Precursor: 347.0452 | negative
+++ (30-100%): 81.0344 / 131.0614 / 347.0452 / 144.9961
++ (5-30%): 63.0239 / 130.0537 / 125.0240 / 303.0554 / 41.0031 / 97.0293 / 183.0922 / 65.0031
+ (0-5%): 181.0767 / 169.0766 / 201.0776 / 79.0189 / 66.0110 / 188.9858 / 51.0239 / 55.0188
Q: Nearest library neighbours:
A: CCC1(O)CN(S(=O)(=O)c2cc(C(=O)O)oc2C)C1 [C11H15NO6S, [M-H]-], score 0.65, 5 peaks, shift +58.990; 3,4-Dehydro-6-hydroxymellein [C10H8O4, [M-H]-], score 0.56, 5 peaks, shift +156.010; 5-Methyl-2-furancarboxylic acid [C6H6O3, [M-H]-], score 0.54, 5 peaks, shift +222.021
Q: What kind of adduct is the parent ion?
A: [M-H]-
Q: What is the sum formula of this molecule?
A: C14H12N4O5S
Q: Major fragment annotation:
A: 144.9961 C5H5O3S-; 81.0344 C5H5O-; 63.0239 C5H3-
Q: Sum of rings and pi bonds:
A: 11
Q: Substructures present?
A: carboxylic acid; aniline nitrogen; sulfonamide; benzene ring; furan
Q: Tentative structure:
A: Cc1oc(C(=O)O)cc1S(=O)(=O)Nc1ccccc1-n1ccnn1
Q: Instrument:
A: Orbitrap ID-X, MSn scans merged into one pseudo-MS2
Q: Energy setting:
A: stepped or merged NCE 20/30/40/60
